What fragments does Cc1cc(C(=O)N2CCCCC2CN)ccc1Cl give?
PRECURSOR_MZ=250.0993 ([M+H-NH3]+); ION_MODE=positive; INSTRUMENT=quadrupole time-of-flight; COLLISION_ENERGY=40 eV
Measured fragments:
Tall [>30%]: 125.0157 [C7H6Cl+]; 153.0104 [C8H6ClO+]
Medium [5-30%]: 139.0309; 250.1004 [C14H17ClNO+]
Short [<5%]: 89.0394 [C7H5+]
Collision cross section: 154.7
